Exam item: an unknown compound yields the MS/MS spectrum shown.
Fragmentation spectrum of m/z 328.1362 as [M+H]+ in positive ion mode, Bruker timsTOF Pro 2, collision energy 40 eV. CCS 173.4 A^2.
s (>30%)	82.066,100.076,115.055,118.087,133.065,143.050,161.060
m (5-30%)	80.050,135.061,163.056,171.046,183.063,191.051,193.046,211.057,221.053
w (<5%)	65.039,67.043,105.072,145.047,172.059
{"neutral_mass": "327.1282", "precursor_ion": "C16H20F2NO4+", "fragments": "143.050 C10H7O+, 100.076 C5H10NO+, 82.066 C5H8N+", "formula": "C16H19F2NO4", "rdbe": "7", "groups": "amide; alcohol; benzene ring; piperidine", "smiles": "O=C(C1CC1c1ccc(OC(F)F)cc1)N1CC(O)CC(O)C1"}
